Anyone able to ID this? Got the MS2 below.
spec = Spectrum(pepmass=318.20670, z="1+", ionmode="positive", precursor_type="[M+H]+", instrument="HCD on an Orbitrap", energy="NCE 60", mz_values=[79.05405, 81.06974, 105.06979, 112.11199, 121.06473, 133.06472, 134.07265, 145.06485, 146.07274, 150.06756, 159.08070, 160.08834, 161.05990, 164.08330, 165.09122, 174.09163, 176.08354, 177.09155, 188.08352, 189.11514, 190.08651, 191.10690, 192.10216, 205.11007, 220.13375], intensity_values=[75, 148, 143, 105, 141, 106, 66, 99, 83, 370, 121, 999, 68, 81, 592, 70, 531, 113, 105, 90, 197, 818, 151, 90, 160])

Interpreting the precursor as [M+H]+ gives M = 318.20670 - 1.0073, i.e. 317.1994 Da.
7 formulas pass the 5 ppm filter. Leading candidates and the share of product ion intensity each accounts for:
C19H27NO3 +1.0 ppm, 100%
C12H27N7OS -1.1 ppm, 51%
C9H25F2N7O3 +2.3 ppm, 17%
C14H28ClN5O +3.7 ppm, 60%
C13H28N5O2P +4.3 ppm, 66%
Most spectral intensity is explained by C19H27NO3; it sits at +1.0 ppm with RDBE 7.
Candidate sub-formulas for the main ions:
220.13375 C13H18NO2+, loss of C6H10O
191.10690 C12H15O2+, loss of C7H13NO
190.08651 C11H12NO2+, loss of C8H16O
176.08354 C11H12O2+, loss of C8H16NO
165.09122 C10H13O2+, loss of C9H15NO
160.08834 C11H12O+, loss of C8H16NO2
150.06756 C9H10O2+, loss of C10H18NO
The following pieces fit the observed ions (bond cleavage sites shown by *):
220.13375 *CC1c2cc(OC)c(OC)cc2CCN1C*
190.08651 *C1c2cc(OC)c(OC)cc2CCN1*
165.09122 *CCc1cc(OC)c(OC)cc1*
150.06756 *Cc1cc(OC)c(OC)cc1*
The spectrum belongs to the C19H27NO3 compound COc1cc2c(cc1OC)C1CC(=O)C(CC(C)C)CN1CC2.
